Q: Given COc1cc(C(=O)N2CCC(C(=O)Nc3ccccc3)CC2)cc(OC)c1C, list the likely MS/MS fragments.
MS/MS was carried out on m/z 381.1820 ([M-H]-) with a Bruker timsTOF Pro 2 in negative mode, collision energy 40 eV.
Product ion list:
92.051 (100, C6H6N-), 136.054 (36, C8H8O2-), 151.076 (49, C9H11O2-), 186.093 (32, C12H12NO-), 194.082 (68, C10H12NO3-), 232.098 (13, C13H14NO3-), 260.128 (19, C15H18NO3-), 262.145 (36, C15H20NO3-)
